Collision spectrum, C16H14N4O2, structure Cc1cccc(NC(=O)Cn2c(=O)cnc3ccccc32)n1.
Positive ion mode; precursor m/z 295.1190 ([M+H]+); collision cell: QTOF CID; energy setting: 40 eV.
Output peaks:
over 30%: 129.0452 [C8H5N2+],130.0292 [C8H4NO+],159.0556 [C9H7N2O+]. 5 to 30%: 92.0499 [C6H6N+],102.0342,109.0764 [C6H9N2+],121.0766 [C7H9N2+],149.0712 [C8H9N2O+]. up to 5%: 132.0452 [C8H6NO+],187.0507 [C10H7N2O2+].
